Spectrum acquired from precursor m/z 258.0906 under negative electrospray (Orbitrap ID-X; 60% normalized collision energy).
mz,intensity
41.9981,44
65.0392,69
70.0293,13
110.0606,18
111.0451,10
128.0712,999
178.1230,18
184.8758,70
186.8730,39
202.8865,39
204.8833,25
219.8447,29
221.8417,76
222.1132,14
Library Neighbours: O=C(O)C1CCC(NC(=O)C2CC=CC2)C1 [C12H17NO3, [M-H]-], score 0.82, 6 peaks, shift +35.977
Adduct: [M+Cl]-
Neutral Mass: 223.1208
Formula: C12H17NO3
Fragments: 128.0712 C6H10NO2-, 65.0392 C5H5-, 41.9981 CNO-
Groups: carboxylic acid, amide
Name: 1-(Cyclopent-3-ene-1-carboxamido)cyclopentane-1-carboxylic acid
Smiles: O=C(NC1(C(=O)O)CCCC1)C1CC=CC1
